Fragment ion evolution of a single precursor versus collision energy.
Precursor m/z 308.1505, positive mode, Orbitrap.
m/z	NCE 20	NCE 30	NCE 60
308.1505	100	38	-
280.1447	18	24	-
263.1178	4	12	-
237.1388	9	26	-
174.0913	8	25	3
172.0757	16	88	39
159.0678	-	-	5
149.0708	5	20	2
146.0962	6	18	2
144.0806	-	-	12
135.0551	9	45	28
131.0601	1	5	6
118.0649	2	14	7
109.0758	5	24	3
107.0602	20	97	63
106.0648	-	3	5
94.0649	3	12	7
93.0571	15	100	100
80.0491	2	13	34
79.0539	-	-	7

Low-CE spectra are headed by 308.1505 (C17H18N5O+); high-CE spectra are headed by 93.0571 (C6H7N+).
ADDUCT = [M+H]+
FRAGMENTS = 135.0551 C7H7N2O+; 109.0758 C6H9N2+; 107.0602 C6H7N2+; 94.0649 C6H8N+; 93.0571 C6H7N+; 80.0491 C5H6N+
FORMULA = C17H17N5O
SMILES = CCc1ccc(-n2cc(C(=O)NCc3ccncc3)nn2)cc1
